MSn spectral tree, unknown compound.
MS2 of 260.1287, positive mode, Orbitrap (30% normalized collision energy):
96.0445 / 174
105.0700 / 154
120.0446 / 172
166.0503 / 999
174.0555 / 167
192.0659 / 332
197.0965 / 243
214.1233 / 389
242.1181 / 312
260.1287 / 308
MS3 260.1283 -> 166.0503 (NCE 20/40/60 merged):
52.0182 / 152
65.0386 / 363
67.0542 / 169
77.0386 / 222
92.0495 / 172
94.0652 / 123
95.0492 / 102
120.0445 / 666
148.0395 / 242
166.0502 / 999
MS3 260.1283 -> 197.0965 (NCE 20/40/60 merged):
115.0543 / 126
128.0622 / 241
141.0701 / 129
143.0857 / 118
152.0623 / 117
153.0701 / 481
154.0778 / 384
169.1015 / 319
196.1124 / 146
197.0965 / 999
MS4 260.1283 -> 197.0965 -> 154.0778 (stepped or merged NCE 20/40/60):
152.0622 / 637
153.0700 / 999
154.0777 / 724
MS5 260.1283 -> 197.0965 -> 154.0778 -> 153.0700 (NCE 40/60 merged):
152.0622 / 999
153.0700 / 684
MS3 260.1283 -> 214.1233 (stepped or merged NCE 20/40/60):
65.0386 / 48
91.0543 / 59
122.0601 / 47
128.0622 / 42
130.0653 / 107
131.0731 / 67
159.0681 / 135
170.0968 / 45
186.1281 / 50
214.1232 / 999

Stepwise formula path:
C15H18NO3+ -(C7H10)-> C8H8NO3+
C15H18NO3+ -(CH5NO2)-> C14H13O+ -(C2H3O)-> C12H10+ -(H)-> C12H9+
C15H18NO3+ -(CH2O2)-> C14H16NO+
By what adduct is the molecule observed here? [M+H-H2O]+. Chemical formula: C15H19NO4. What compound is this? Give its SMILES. CC(=CC(=O)CC12C(=O)OC3(C)CCC1CC32)C(N)=O. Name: Pinthunamide.
